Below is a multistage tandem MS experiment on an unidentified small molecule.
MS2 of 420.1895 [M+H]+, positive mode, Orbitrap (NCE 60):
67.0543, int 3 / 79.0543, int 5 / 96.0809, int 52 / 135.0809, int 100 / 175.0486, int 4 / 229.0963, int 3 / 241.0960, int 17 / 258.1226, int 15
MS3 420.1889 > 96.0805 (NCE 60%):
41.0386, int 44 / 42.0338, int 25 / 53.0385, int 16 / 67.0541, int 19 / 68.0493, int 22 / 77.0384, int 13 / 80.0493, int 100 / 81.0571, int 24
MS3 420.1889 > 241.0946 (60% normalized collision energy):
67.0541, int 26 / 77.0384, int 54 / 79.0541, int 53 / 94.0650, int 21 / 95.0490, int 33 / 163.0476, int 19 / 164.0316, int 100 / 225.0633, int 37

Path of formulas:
C22H25F3N3O2+ -(C16H15F3N2O2)-> C6H10N+
C22H25F3N3O2+ -(C10H13NO2)-> C12H12F3N2+
1. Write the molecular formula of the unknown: C22H24F3N3O2
2. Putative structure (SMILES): COc1ccc(CC(=O)N2CCC3CN(c4ccc(C(F)(F)F)cn4)CC32)cc1C
